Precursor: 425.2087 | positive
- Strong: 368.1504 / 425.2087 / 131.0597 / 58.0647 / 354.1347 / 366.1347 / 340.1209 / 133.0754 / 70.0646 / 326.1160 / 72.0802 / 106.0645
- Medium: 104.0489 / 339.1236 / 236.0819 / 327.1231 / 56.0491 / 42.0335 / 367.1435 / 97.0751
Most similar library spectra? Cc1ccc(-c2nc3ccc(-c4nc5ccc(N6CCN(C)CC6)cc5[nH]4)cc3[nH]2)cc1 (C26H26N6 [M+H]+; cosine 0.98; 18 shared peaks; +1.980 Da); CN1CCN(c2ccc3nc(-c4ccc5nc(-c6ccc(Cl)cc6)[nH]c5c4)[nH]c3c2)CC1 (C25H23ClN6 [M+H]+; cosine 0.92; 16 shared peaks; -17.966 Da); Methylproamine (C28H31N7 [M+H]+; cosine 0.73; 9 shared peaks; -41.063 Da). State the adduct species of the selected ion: [M+H]+. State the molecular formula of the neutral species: C25H24N6O. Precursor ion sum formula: C25H25N6O+. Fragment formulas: 368.1504 C22H18N5O+, 366.1347 C22H16N5O+, 354.1347 C21H16N5O+, 339.1236 C21H15N4O+, 326.1160 C20H14N4O+, 72.0802 C4H10N+, 70.0646 C4H8N+, 58.0647 C3H8N+. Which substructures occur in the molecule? phenol, tertiary amine, aniline nitrogen, benzene ring, piperazine, imidazole. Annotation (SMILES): CN1CCN(c2ccc3nc(-c4ccc5nc(-c6cccc(O)c6)[nH]c5c4)[nH]c3c2)CC1. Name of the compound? meta-Hoechst. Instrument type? Orbitrap ID-X. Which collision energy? NCE 60%.
